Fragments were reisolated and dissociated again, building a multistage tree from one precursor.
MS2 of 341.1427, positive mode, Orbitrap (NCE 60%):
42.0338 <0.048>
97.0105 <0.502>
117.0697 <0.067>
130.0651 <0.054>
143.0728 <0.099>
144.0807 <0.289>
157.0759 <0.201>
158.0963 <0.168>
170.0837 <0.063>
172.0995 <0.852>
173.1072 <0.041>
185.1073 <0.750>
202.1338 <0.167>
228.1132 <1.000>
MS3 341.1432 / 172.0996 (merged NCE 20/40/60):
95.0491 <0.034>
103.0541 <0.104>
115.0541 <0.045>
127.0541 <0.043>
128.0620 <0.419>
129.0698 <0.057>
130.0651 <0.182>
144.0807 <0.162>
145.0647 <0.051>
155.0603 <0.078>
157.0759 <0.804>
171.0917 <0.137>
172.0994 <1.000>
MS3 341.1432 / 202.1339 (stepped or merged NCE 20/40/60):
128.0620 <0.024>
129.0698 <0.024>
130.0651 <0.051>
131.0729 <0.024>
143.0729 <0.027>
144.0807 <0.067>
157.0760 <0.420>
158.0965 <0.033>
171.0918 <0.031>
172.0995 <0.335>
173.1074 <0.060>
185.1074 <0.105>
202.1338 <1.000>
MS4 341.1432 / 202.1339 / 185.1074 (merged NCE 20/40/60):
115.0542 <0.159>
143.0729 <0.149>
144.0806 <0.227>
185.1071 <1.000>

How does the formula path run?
C18H21N4OS+, minus C7H9N2OS gives C11H12N2+
C18H21N4OS+, minus C6H5NOS gives C12H16N3+, minus H3N gives C12H13N2+
Question: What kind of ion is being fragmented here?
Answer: [M+H]+
Question: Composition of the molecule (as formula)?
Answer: C18H20N4OS
Question: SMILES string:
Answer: Cn1nccc1-c1ccc(CCNC(=O)NCc2cccs2)cc1
Question: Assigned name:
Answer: 1-{2-[4-(1-methyl-1H-pyrazol-5-yl)phenyl]ethyl}-3-[(thiophen-2-yl)methyl]urea
